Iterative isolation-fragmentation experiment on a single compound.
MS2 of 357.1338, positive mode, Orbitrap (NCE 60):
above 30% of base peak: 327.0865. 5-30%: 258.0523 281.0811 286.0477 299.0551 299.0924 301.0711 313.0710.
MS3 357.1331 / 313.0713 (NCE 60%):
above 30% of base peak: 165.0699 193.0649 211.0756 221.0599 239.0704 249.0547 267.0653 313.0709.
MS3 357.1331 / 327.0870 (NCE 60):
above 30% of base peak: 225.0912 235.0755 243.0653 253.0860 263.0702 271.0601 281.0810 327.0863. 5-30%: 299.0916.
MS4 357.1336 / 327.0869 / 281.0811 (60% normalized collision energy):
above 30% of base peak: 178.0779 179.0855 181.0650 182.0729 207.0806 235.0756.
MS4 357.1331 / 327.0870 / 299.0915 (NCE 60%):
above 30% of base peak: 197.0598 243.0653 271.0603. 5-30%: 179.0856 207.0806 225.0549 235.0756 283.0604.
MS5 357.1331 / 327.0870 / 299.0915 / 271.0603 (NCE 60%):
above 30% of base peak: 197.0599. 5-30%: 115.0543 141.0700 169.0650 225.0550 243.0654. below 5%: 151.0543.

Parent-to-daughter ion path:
C20H21O6+, minus C3H8 gives C17H13O6+
C20H21O6+, minus C2H6 gives C18H15O6+, minus CH2O2 gives C17H13O4+
C20H21O6+, minus C2H6 gives C18H15O6+, minus CO gives C17H15O5+, minus C2H4 gives C15H11O5+
adduct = [M+H]+
formula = C20H20O6
class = Phenalenones
name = (+/-)-Deoxyherqueinone
smiles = COC1=C(O)c2c(O)c3c(c4c(C)cc(O)c(c24)C1=O)OC(C)C3(C)C
